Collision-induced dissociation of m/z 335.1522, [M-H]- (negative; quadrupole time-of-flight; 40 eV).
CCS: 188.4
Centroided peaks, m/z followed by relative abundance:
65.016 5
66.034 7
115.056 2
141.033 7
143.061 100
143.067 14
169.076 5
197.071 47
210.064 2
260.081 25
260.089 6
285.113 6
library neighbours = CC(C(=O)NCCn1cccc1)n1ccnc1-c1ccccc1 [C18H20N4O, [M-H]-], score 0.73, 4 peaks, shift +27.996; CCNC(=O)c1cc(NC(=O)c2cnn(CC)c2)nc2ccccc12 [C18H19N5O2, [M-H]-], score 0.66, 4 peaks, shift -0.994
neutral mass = 336.1586
formula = C19H20N4O2
smiles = COCCN(Cc1ccccn1)C(=O)c1cc(-c2ccccc2)[nH]n1
